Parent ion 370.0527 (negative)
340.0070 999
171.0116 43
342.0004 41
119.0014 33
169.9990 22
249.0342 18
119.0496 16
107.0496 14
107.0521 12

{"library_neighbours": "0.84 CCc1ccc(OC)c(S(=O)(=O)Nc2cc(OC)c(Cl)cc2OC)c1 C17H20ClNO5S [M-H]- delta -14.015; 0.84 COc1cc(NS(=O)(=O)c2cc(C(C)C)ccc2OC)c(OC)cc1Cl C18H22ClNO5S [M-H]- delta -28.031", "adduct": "[M-H]-", "candidate_formulas": "C16H18ClNO5S (+1.5 ppm), C23H11F2NS (+5.3 ppm), C12H14FN7O2S2 (-9.3 ppm); 148 CHNOPSFCl formulas within 10 ppm", "formula": "C16H18ClNO5S", "fragments": "340.0070 C14H11ClNO5S-, 171.0116 C7H7O3S-", "groups": "methoxy; aniline nitrogen; sulfonamide; benzene ring; aryl chloride", "smiles": "COc1cc(NS(=O)(=O)c2cc(C)ccc2OC)c(OC)cc1Cl", "instrument": "Bruker timsTOF Pro 2", "collision_energy": "40 eV", "ccs": "181.0"}
